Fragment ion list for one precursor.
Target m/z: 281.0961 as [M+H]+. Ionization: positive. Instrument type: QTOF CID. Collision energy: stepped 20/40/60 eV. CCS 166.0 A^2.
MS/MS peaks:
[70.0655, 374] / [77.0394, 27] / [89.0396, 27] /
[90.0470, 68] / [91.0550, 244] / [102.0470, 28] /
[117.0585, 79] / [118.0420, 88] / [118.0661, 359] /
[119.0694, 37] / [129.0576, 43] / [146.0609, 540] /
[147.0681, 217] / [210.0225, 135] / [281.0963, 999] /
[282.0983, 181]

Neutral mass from [M+H]+: 281.0961 - 1.0073 = 280.0888 Da.
The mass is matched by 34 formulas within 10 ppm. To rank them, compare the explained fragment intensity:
C11H10F2N6O +1.5 ppm, 93%
C13H16N2O3S +2.4 ppm, 93%
C7H17N6O2PS +6.0 ppm, 93%
C13H14ClFN4 -1.0 ppm, 91%
C8H11F3N6O2 -2.6 ppm, 87%
C11H10F2N6O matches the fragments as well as C13H16N2O3S; still, the formula is C13H16N2O3S (+2.4 ppm, RDBE 7).
Interpreting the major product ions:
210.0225 C9H8NO3S+, loss of pyrrolidine (C4H9N)
146.0609 C9H8NO+, loss of C4H9NO2S
118.0661 C8H8N+, loss of C5H9NO3S
118.0420 C8H6O+, loss of C5H11N2O2S
117.0585 C8H7N+, loss of C5H10NO3S
91.0550 C7H7+, loss of C6H10N2O3S; benzyl/tropylium
70.0655 C4H8N+, loss of C9H9NO3S; pyrrolinium (proline/pyrrolidine immonium)
Substructures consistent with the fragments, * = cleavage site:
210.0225 *S(=O)(=O)c1ccc2c(c1)C(=O)NCC2
146.0609 *c1ccc2c(c1)C(=O)NCC2
70.0655 *N1CCCC1
Our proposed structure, O=C1NCCc2ccc(S(=O)(=O)N3CCCC3)cc21, matches the formula C13H16N2O3S.
